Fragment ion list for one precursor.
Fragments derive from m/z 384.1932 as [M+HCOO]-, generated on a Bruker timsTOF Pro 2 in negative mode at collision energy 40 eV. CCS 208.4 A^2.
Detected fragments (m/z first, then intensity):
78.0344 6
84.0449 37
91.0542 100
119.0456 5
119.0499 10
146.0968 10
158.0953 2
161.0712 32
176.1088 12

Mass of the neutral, [M+HCOO]- basis: 384.1932 - 44.9982 = 339.1950 Da
Taking C20H25N3O2 from the 29 candidates at 10 ppm (+0.9 ppm error, RDBE 10).
Fragments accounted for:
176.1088 C11H14NO-, loss of C10H12N2O3
161.0712 C9H9N2O-, loss of C12H17NO3
146.0968 C10H12N-, loss of C11H14N2O4
91.0542 C7H7-, loss of C14H19N3O4
84.0449 C4H6NO-, loss of C17H20N2O3
The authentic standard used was 2-benzyl-N-[1-(pyridin-4-yl)propyl]morpholine-4-carboxamide, C20H25N3O2, SMILES C(c1ccccc1)C1CN(C(=O)NC(CC)c2ccncc2)CCO1.
